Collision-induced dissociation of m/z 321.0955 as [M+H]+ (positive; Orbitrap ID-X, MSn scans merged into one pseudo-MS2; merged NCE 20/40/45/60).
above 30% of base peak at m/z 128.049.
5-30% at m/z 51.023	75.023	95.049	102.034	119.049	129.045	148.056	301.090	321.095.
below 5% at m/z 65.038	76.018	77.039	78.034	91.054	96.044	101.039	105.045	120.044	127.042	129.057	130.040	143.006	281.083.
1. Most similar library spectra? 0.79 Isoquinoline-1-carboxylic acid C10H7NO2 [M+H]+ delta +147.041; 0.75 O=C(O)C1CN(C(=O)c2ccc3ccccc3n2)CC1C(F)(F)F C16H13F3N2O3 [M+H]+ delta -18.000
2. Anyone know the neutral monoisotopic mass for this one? 320.0885
3. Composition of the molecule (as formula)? C15H11F3N4O
4. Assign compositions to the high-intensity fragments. 301.090 C15H11F2N4O+, 128.049 C9H6N+, 77.039 C6H5+
5. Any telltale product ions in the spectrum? 77.039 = phenyl
6. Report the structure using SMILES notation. N(C(=O)c1ccc2ncccc2c1)c1cn(C)nc1C(F)(F)F
